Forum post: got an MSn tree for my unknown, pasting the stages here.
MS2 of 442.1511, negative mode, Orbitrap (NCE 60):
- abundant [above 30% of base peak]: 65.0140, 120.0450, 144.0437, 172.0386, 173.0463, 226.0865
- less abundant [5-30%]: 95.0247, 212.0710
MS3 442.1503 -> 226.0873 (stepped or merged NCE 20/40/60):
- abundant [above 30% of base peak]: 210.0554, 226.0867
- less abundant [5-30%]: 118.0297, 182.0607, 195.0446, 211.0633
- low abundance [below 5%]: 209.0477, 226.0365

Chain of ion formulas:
C24H20N5O4- -(C10H8N4O2)-> C14H12NO2-
{"adduct": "[M-H]-", "formula": "C24H21N5O4", "smiles": "COc1ccc(C(NC(=O)c2cnc(-c3cccnn3)[nH]c2=O)c2ccc(OC)cc2)cc1"}
